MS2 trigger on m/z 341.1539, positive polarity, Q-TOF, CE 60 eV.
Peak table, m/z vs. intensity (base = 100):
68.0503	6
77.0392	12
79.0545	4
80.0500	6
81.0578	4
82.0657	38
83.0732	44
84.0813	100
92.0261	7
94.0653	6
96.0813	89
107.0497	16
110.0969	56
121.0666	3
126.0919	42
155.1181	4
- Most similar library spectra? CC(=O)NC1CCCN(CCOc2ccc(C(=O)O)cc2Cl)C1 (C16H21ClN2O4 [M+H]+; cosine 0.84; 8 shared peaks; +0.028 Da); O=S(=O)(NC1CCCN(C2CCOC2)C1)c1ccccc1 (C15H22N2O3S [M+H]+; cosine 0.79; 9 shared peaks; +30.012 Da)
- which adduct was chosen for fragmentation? [M+H]+
- Uncharged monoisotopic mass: 340.1457
- Formula: C16H24N2O4S
- What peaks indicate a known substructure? 84.0813 = tetrahydropyridinium (piperidine type), 77.0392 = phenyl
- Annotated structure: O(C)c1cccc(S(=O)(=O)CCN2CCCC(NC(C)=O)C2)c1
- Any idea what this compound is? N-{1-[2-(3-methoxybenzenesulfonyl)ethyl]piperidin-3-yl}acetamide
